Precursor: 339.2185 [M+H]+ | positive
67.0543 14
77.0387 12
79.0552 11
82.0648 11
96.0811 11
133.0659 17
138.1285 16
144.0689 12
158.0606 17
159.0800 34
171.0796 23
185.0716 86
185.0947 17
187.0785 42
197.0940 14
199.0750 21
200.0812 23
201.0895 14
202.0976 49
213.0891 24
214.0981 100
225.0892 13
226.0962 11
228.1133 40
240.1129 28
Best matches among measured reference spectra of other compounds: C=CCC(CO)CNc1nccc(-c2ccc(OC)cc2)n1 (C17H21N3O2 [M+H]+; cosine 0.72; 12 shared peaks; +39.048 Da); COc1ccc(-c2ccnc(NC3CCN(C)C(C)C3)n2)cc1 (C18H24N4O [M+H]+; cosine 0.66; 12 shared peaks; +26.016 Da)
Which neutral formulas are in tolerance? C12H28ClFN8 (+0.8 ppm), C20H26N4O (+1.7 ppm), C15H26F4N4 (+5.5 ppm), C16H32ClFN2O2 (-7.1 ppm), C17H36ClO2P (-8.6 ppm); 25 CHNOPSFCl formulas within 10 ppm
Give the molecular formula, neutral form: C20H26N4O
Elemental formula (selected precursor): C20H27N4O+
Write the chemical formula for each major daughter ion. 214.0981 C12H12N3O+; 202.0976 C11H12N3O+; 185.0716 C11H9N2O+
Tentative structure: COc1ccc(-c2ccnc(N3CCCC(C4CCNC4)C3)n2)cc1
Instrument: Bruker timsTOF Pro 2
Collision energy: 60 eV
CCS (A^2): 181.4
